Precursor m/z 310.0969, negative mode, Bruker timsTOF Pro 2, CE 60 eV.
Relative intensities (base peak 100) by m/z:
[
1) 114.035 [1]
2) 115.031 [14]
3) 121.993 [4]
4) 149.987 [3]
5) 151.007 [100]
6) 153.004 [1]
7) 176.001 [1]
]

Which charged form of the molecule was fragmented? [M-H]-
Elemental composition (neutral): C14H18ClN3O3
Proposed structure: COCCN(CCOC)C(=O)c1n[nH]c2ccc(Cl)cc12
